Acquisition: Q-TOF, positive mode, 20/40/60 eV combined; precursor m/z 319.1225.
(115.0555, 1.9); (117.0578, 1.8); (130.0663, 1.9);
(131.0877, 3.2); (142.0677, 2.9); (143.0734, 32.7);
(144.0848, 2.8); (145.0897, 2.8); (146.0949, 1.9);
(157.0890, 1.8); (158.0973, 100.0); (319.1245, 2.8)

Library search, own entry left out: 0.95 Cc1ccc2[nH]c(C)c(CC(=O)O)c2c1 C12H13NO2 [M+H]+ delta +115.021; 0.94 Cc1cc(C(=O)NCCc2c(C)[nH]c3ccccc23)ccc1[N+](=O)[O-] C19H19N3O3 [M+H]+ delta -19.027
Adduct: [M+H]+
Which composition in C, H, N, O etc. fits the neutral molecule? C15H18N4O2S
Deduce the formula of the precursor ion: C15H19N4O2S+
Candidate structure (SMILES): Cc1cccc2[nH]cc(CCNS(=O)(=O)c3cnn(C)c3)c12
